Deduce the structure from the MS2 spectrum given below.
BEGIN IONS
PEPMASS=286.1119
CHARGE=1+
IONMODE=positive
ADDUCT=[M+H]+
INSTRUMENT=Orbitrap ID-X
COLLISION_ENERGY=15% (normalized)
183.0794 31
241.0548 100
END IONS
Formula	C14H15N5S
Class	Pyridines and derivatives
Smiles	CN(C)C(=S)NN=C(c1ccccn1)c1ccccn1
Name	Dp44mT
